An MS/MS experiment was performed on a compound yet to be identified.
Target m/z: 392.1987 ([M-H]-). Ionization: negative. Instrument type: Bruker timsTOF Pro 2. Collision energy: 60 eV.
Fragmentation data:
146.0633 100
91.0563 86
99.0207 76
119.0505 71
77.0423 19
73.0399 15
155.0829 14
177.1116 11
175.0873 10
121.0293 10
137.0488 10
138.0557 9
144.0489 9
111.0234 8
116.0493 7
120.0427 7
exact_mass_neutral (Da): 393.2052. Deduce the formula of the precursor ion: C23H26N3O3-. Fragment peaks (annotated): 175.0873 C10H11N2O-, 155.0829 C7H11N2O2-, 146.0633 C9H8NO-, 121.0293 C7H5O2-, 119.0505 C8H7O-, 99.0207 C3H3N2O2-, 91.0563 C7H7-, 73.0399 C2H5N2O-. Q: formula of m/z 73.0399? C2H5N2O-. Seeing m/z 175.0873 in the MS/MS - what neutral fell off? C13H15NO2. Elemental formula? C23H27N3O3. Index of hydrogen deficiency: 12. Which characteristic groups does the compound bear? amide, benzene ring, pyrrolidine. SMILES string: CC1(C(=O)NCC(=O)NCCc2ccccc2)CCCN1C(=O)c1ccccc1. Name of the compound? 2-[(1-benzoyl-2-methylpyrrolidin-2-yl)formamido]-N-(2-phenylethyl)acetamide.
